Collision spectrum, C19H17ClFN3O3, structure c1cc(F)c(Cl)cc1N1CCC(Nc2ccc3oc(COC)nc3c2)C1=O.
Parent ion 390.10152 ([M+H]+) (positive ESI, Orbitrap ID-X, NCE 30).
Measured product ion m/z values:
148.06308 9
158.01674 11 C7H6ClFN+
159.05518 52 C9H7N2O+
172.03239 24 C8H8ClFN+
173.07101 60 C10H9N2O+
175.08662 23 C10H11N2O+
178.07373 8
185.07095 39 C11H9N2O+
186.07861 8
205.09712 26 C11H13N2O2+
210.01175 10 C10H6ClFNO+
358.07468 100 C18H14ClFN3O2+
